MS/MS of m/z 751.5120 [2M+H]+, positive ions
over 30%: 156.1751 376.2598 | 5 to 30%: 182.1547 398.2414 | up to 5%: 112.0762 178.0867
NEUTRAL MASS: 375.2522
FORMULA: C21H33N3O3
SMILES: COCC(=O)Nc1cccc(CNC(=O)N2CCC(C)(C)CC(C)(C)C2)c1
NAME: N-{[3-(2-methoxyacetamido)phenyl]methyl}-3,3,5,5-tetramethylazepane-1-carboxamide
INSTRUMENT: Bruker timsTOF Pro 2
COLLISION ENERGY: stepped 20/40/60 eV
CCS: 282.7
